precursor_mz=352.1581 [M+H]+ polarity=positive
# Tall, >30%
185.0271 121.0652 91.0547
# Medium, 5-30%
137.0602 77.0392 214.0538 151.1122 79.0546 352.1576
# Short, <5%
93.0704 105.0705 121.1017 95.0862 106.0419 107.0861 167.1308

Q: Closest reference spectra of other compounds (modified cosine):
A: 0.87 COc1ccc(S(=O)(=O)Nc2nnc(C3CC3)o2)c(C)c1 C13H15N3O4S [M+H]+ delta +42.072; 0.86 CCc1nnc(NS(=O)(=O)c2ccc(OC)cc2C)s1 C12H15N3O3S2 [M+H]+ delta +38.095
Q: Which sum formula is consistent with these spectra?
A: C18H25NO4S
Q: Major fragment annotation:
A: 185.0271 C8H9O3S+, 121.0652 C8H9O+, 91.0547 C7H7+
Q: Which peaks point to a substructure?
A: 77.0392 = phenyl
Q: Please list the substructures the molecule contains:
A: methoxy; sulfonamide; benzene ring
Q: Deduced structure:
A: COc1ccc(S(=O)(=O)N2CC3(CCOCC3)C2C2CC2)c(C)c1
Q: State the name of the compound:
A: 1-cyclopropyl-2-(4-methoxy-2-methylbenzenesulfonyl)-7-oxa-2-azaspiro[3.5]nonane
Q: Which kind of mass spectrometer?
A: Bruker timsTOF Pro 2
Q: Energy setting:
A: 20/40/60 eV combined
Q: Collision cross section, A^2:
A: 180.2
